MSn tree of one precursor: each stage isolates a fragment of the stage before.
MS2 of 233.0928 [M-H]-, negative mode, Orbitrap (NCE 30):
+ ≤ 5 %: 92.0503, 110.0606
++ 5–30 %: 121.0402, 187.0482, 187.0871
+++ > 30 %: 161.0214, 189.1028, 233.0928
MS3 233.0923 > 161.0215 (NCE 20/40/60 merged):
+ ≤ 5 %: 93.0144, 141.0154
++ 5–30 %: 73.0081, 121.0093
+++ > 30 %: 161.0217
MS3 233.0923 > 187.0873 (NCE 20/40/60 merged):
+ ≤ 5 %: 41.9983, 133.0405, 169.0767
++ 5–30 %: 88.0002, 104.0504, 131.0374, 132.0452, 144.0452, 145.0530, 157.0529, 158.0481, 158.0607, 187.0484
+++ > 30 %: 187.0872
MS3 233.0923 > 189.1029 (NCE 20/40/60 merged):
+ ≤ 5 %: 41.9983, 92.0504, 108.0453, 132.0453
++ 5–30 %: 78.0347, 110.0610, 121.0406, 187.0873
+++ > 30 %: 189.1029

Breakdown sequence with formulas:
C12H13N2O3- -(CH2O2)-> C11H11N2O-
C12H13N2O3- -(CO2)-> C11H13N2O-
Formula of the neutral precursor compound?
C12H14N2O3
2D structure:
O=C(O)C1CCN(C(=O)c2cccnc2)CC1
